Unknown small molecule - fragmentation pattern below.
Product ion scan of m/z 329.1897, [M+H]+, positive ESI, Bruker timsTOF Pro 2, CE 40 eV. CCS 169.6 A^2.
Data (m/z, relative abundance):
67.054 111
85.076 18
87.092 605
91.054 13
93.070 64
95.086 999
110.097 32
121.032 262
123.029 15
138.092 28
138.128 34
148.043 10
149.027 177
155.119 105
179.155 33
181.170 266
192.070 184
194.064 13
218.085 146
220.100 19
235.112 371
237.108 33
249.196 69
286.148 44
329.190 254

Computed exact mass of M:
328.1821
Formula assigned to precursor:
C16H29N2O3S+
Which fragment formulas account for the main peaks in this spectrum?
235.112 C9H19N2O3S+; 181.170 C11H21N2+; 121.032 C4H9O2S+; 95.086 C7H11+; 87.092 C4H11N2+
Peak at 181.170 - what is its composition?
C11H21N2+
Going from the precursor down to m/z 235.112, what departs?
C7H10
Predicted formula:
C16H28N2O3S
Degree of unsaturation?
4
Substructures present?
amide; tertiary amine; piperazine
Give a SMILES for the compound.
CS(=O)(=O)CCCC(=O)N1CCN(C2CC3CCC2C3)CC1
